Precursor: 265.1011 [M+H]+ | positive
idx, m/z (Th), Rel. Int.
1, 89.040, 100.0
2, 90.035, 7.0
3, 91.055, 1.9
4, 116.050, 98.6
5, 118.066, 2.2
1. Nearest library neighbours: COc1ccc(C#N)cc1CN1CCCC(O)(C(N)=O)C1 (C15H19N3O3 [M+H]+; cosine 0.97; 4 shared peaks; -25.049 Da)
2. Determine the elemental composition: C13H16N2O2S
3. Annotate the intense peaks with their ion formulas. 116.050 C8H6N+, 89.040 C7H5+
4. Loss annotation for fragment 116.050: C5H11NO2S
5. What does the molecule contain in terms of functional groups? sulfone, tertiary amine, nitrile, benzene ring
6. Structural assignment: N#Cc1ccccc1CN1CCCS(=O)(=O)CC1
7. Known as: 2-[(1,1-dioxo-1lambda6,4-thiazepan-4-yl)methyl]benzonitrile
8. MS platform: Bruker timsTOF Pro 2
9. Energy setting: 60 eV
10. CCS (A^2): 156.5
